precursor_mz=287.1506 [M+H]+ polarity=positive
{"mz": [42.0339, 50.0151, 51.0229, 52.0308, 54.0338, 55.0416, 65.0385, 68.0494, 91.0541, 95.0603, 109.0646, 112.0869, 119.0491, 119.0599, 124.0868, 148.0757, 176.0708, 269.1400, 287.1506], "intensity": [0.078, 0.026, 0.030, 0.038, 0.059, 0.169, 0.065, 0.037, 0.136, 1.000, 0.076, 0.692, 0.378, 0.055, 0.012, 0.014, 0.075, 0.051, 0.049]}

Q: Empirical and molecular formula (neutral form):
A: C15H18N4O2
Q: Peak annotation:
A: 119.0491 C8H7O+, 112.0869 C5H10N3+, 95.0603 C5H7N2+, 91.0541 C7H7+, 55.0416 C3H5N+
Q: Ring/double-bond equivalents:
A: 9
Q: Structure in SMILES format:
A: Cc1ccc(C(=O)NCC(=O)NCc2ccn(C)n2)cc1
Q: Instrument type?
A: Orbitrap ID-X, MSn scans merged into one pseudo-MS2
Q: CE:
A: merged NCE 15/20/40/60
